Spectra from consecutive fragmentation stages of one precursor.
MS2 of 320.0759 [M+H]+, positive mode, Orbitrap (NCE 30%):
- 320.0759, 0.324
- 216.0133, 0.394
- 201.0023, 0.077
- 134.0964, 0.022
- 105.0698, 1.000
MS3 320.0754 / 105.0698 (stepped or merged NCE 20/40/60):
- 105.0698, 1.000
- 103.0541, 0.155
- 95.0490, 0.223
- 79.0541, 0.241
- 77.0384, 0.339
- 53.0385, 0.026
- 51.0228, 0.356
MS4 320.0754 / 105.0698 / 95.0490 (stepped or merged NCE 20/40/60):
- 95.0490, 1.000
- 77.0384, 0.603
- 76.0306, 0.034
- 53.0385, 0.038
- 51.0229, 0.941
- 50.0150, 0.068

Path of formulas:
C15H19BrN3+, minus C7H10BrN3 gives C8H9+
formula	C15H18BrN3
smiles	CC(c1ccccc1)N1CC(Cn2cc(Br)cn2)C1
